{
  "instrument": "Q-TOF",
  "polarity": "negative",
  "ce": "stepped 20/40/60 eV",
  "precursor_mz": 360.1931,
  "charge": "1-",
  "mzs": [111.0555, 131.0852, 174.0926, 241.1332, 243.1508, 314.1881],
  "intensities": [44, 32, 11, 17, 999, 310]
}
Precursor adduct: [M+HCOO]-. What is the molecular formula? C18H25N3O2. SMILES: CCNC(=O)N1CCC(NC(=O)c2ccc(C)c3c2CCC3)C1.
